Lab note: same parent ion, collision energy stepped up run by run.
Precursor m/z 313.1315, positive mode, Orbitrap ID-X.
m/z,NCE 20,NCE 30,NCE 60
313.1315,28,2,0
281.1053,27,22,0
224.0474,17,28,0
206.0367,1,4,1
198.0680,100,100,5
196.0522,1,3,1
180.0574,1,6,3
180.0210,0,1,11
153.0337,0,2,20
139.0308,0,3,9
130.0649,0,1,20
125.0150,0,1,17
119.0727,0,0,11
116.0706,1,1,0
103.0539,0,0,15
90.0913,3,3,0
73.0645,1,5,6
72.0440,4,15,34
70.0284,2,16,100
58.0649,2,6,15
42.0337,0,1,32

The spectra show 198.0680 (C10H13ClNO+) as the strongest signal at low energy, with 70.0284 (C3H4NO+) taking its place at high energy.
ADDUCT	[M+H]+
FRAGMENTS	281.1053 C14H18ClN2O2+, 224.0474 C11H11ClNO2+, 198.0680 C10H13ClNO+, 180.0210 C9H7ClNO+, 130.0649 C9H8N+, 125.0150 C7H6Cl+, 119.0727 C8H9N+, 103.0539 C8H7+
FORMULA	C15H21ClN2O3
SMILES	COCC(C)NC(=O)N1CCOC(c2ccc(Cl)cc2)C1
